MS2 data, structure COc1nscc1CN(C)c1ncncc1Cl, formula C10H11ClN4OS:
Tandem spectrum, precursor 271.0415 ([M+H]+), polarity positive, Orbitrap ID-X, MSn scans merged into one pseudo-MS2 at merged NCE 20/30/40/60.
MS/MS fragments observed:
large (over 30%): m/z 128.016 [C5H6NOS+]	271.042 [C10H12ClN4OS+]
medium (5 to 30%): m/z 44.979	70.995	101.005	73.010	98.990 [C4H3OS+]	144.032 [C5H7ClN3+]
